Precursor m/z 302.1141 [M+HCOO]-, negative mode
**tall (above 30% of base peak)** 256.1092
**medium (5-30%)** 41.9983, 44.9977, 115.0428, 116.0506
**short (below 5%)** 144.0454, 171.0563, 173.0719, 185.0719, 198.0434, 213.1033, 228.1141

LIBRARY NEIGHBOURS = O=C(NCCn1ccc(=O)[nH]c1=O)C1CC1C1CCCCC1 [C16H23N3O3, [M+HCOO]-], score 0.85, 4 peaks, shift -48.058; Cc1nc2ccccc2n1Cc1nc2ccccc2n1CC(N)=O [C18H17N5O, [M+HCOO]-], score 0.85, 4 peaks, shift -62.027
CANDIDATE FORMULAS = C11H19ClF3N (+0.3 ppm), C9H16ClN7 (+1.3 ppm), C14H15N3O2 (-2.1 ppm), C6H17ClFN7O (-3.2 ppm), C7H12FN9O (+3.9 ppm); 7 CHNOPSFCl formulas within 5 ppm
FORMULA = C14H15N3O2
RDBE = 9
GROUPS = amide, lactam, benzene ring, indole
SMILES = O=C1CN(C(=O)c2ccc3cc[nH]c3c2)CCCN1
INSTRUMENT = Orbitrap ID-X, MSn scans merged into one pseudo-MS2
COLLISION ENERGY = merged NCE 15/20/40/60
